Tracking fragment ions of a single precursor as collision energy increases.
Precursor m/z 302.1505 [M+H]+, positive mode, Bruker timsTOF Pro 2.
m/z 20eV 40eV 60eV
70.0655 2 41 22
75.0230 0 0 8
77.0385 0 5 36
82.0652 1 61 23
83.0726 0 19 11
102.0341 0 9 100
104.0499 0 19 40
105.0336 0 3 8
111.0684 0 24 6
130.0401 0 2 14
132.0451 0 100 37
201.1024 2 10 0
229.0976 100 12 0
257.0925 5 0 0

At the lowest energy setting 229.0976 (C13H13N2O2+) is the base peak; at the highest, 102.0341 (C7H4N+) is.
Anyone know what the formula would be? C16H19N3O3
Structure, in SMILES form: CN(C)C(=O)C1CCCN1C(=O)COc1ccccc1C#N
